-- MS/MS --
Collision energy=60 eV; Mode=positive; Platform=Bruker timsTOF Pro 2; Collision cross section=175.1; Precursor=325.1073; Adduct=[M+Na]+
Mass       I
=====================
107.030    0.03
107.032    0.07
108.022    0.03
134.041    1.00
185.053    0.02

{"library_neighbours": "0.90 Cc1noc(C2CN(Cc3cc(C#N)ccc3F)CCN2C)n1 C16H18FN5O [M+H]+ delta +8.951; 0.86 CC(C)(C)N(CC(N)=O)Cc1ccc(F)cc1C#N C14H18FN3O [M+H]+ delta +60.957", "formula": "C15H15FN4O2", "precursor_ion": "C15H15FN4NaO2+", "rdbe": "10", "smiles": "Cc1noc(C2CC(O)CN2Cc2ccc(F)cc2C#N)n1"}
